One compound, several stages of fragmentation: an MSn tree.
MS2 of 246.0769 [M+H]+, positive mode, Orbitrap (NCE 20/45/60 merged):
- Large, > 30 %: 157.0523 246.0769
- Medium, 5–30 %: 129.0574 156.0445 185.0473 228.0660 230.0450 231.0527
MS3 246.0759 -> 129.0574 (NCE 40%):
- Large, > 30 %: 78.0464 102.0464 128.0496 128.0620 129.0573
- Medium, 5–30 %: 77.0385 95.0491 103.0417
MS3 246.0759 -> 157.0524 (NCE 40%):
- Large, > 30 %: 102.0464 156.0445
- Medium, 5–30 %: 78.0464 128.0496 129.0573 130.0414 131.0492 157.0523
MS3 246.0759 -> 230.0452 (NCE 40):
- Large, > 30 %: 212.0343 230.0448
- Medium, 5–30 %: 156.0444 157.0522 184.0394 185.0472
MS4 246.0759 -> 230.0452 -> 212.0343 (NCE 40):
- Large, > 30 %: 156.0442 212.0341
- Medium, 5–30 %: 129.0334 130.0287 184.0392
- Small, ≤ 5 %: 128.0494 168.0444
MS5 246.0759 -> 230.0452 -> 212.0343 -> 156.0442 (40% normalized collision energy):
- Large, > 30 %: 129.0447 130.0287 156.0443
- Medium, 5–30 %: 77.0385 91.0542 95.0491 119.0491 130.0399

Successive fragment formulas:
C13H12NO4+ -(C3H5O3)-> C10H7NO+
C13H12NO4+ -(CH4)-> C12H8NO4+ -(H2O)-> C12H6NO3+ -(C2O2)-> C10H6NO+
- Top-ranked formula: C13H11NO4
- Give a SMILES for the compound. COc1ccccc1-c1ccc(C(=O)O)c(=O)[nH]1
- Give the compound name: 6-(2-methoxyphenyl)-2-oxo-1,2-dihydropyridine-3-carboxylic acid
